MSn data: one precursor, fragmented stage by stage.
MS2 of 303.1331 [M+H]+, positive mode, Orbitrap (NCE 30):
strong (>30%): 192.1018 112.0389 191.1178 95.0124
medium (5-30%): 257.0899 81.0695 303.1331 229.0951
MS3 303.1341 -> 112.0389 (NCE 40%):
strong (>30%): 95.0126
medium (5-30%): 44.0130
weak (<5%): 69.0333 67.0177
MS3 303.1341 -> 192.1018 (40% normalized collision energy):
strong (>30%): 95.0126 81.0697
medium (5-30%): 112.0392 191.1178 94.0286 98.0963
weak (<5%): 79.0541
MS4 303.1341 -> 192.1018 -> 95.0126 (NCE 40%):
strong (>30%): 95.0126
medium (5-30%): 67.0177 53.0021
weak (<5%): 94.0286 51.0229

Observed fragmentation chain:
C16H19N2O4+ -(C11H13NO2)-> C5H6NO2+
C16H19N2O4+ -(C5H5NO2)-> C11H14NO2+ -(C6H11N)-> C5H3O2+
Formula	C16H18N2O4
Smiles	O=C(NC1CCCCC1NC(=O)c1ccco1)c1ccco1
Name	N-[2-(2-furoylamino)cyclohexyl]-2-furamide
